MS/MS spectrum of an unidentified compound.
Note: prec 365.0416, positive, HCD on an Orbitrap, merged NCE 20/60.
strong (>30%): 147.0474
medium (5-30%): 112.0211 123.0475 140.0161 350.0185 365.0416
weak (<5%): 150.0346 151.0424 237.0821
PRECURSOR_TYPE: [M+H]+
Composition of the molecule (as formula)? C16H13FN2O3S2
Contained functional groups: aniline nitrogen, sulfonamide, benzene ring, pyridine, aryl fluoride
Compound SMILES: C[S+]([O-])c1cccc(NS(=O)(=O)c2ccc(F)c3ncccc23)c1
